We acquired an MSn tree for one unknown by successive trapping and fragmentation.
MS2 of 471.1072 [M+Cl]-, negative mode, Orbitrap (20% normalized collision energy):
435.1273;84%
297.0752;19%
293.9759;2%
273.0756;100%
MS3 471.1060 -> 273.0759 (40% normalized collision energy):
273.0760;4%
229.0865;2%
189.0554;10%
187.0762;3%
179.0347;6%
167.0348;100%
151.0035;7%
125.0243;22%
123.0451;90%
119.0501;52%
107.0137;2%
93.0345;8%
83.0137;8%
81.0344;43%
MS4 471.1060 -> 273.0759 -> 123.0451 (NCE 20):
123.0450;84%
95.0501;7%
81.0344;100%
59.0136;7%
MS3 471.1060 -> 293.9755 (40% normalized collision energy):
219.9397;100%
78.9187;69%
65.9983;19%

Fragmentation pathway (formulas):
C21H24ClO10- -(C6H11ClO5)-> C15H13O5- -(C8H6O3)-> C7H7O2-
Formula: C21H24O10
Class: Phenylpropanoids and polyketides > Flavonoids > Flavonoid glycosides
Np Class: Shikimates and Phenylpropanoids; Flavonoids; Chalcones
Name: Trilobatin
Smiles: O=C(CCc1ccc(O)cc1)c1c(O)cc(OC2OC(CO)C(O)C(O)C2O)cc1O
